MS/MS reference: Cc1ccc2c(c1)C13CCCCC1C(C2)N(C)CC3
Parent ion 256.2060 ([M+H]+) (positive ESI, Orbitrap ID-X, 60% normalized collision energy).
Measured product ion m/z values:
[44.0494] 0.15 "C2H6N+"
[105.0697] 0.05 "C8H9+"
[128.0619] 0.04 "C10H8+"
[129.0697] 0.03 "C10H9+"
[131.0854] 0.32 "C10H11+"
[142.0776] 0.03 "C11H10+"
[143.0854] 0.20 "C11H11+"
[155.0854] 1.00 "C12H11+"
[157.1010] 0.09 "C12H13+"
[197.1324] 0.20 "C15H17+"
[199.1480] 0.03 "C15H19+"
[256.2060] 0.03 "C18H26N+"
